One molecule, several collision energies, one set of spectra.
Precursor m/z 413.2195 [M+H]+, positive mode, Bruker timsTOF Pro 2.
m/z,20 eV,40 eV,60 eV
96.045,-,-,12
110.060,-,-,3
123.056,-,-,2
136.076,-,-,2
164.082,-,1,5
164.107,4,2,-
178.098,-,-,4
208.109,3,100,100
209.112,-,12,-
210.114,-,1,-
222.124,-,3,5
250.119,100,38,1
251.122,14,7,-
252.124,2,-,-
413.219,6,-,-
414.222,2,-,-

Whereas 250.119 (C12H16N3O3+) is the most intense fragment under gentle conditions, 208.109 (C10H14N3O2+) prevails under harsh ones.
{"formula": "C22H28N4O4", "smiles": "COc1ccc2c(c1)CCCN2C(=O)CCc1c(C)nc(N2CCOCC2)[nH]c1=O"}
